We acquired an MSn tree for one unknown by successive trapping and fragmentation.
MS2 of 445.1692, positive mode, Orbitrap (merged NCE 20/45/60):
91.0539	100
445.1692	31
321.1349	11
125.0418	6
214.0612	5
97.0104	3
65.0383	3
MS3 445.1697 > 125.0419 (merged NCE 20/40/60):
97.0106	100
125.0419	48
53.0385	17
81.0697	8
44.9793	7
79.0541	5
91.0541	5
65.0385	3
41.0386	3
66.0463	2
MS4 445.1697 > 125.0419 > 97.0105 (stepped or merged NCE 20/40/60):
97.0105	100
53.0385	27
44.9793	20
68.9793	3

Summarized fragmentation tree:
C25H25N4O2S+ -(C18H16N4O2)-> C7H9S+ -(C2H4)-> C5H5S+
ADDUCT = [M+H]+
FORMULA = C25H24N4O2S
NAME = 2-benzyl-1-oxo-N-[1-(2-thienyl)propyl]-1,2,3,4-tetrahydropyrazino[1,2-a]benzimidazole-8-carboxamide
SMILES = CCC(NC(=O)c1ccc2c(c1)nc1n2CCN(Cc2ccccc2)C1=O)c1cccs1
